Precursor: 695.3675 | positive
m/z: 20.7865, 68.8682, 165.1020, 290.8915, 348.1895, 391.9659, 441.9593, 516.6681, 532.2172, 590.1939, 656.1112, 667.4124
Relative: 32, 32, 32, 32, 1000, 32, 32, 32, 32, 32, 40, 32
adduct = [2M+H]+
neutral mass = 347.1809
formula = C19H23F2N3O
fragments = 165.1020 C9H13N2O+
smiles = Cc1nn(C)c(C)c1C(=O)N1CCC(Cc2ccc(F)c(F)c2)CC1
instrument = Bruker timsTOF Pro 2
collision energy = 40 eV
ccs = 263.7
